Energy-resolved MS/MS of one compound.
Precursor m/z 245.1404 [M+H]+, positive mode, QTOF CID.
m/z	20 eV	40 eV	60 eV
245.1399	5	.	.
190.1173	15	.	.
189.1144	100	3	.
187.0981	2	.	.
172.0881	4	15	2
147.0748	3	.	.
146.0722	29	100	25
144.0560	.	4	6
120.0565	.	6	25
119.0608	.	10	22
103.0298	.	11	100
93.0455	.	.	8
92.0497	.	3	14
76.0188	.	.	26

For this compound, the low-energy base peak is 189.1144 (C10H13N4+) and the high-energy base peak is 103.0298 (C6H3N2+).
Fragments	189.1144 C10H13N4+; 172.0881 C10H10N3+; 146.0722 C8H8N3+; 120.0565 C6H6N3+; 119.0608 C7H7N2+; 103.0298 C6H3N2+; 92.0497 C6H6N+; 76.0188 C5H2N+
Formula	C13H16N4O
Smiles	CCC(=O)N1CCN(c2cccc(C#N)n2)CC1
